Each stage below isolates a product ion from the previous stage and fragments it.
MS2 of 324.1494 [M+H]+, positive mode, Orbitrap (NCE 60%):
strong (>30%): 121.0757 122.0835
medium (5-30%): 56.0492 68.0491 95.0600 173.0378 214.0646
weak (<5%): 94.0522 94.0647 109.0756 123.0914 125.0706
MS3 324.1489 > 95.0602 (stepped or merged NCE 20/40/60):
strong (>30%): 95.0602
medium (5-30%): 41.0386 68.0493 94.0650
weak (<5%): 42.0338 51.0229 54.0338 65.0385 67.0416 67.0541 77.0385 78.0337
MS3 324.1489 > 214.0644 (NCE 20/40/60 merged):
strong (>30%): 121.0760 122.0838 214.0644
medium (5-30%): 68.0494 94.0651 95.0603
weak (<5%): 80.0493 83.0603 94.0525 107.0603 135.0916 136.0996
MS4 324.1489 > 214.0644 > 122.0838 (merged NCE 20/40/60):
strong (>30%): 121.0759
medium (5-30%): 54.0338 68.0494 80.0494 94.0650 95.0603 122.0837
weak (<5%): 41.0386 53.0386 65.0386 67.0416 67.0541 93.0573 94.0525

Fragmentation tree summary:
C14H22N5O2S+ -(C9H15N3O2S)-> C5H7N2+
C14H22N5O2S+ -(C6H10N2)-> C8H12N3O2S+ -(CH2NO2S)-> C7H10N2+
formula	C14H21N5O2S
smiles	Cc1cnn(CC2CN(S(=O)(=O)c3c(C)nn(C)c3C)C2)c1
name	1,3,5-trimethyl-4-({3-[(4-methyl-1H-pyrazol-1-yl)methyl]azetidin-1-yl}sulfonyl)-1H-pyrazole
